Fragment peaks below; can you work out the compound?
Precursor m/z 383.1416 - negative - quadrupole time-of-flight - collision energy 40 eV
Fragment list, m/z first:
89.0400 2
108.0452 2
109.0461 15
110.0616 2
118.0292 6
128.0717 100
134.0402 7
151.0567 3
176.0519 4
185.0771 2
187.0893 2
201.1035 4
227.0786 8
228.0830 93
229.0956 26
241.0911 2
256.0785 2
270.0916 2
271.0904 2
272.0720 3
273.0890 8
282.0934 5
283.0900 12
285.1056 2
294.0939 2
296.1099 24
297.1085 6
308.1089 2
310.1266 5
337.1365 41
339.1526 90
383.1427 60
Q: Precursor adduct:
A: [M-H]-
Q: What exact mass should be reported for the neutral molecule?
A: 384.1485
Q: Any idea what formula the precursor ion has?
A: C21H20FN2O4-
Q: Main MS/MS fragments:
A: 339.1526 C20H20FN2O2-, 337.1365 C20H18FN2O2-, 296.1099 C18H15FNO2-, 228.0830 C14H11FNO-, 128.0717 C6H10NO2-
Q: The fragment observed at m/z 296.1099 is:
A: C18H15FNO2-
Q: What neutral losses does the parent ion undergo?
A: CO2 (carbon dioxide) to 339.1526; CH2O2 (formic acid (or H2O + CO)) to 337.1365
Q: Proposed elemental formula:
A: C21H21FN2O4
Q: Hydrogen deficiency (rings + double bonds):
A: 12
Q: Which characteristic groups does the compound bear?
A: carboxylic acid, amide, benzene ring, piperidine, aryl fluoride
Q: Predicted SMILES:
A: Cc1cc(F)cc(C(=O)Nc2ccc(C(=O)N3CCC(C(=O)O)CC3)cc2)c1
